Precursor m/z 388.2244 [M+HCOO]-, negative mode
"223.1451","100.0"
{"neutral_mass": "343.2260", "candidate_formulas": "C20H29N3O2 (+0.6 ppm), C15H32F3N3S (-2.1 ppm), C17H33ClF3N (+2.4 ppm), C15H27F2N7 (-9.9 ppm); 20 CHNOPSFCl formulas within 10 ppm", "formula": "C20H29N3O2", "groups": "amide, lactam, tertiary amine, benzene ring, piperidine", "smiles": "Cc1ccc(N2CC(C(=O)NC3CCN(C(C)C)CC3)CC2=O)cc1", "name": "1-(4-methylphenyl)-5-oxo-N-[1-(propan-2-yl)piperidin-4-yl]pyrrolidine-3-carboxamide", "instrument": "Bruker timsTOF Pro 2", "collision_energy": "stepped 20/40/60 eV", "ccs": "204.5"}
